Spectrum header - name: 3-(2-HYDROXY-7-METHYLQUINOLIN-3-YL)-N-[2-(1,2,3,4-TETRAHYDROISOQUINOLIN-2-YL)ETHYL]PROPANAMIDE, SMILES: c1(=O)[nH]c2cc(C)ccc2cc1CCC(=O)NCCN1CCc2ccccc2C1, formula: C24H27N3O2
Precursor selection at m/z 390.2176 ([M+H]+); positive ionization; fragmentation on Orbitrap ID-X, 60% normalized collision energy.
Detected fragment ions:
144.0808 3 C10H10N+
160.1121 14 C11H14N+
172.0757 100 C11H10NO+
186.0913 38 C12H12NO+
213.1022 35 C13H13N2O+
214.0863 10 C13H12NO2+
257.1284 30 C15H17N2O2+
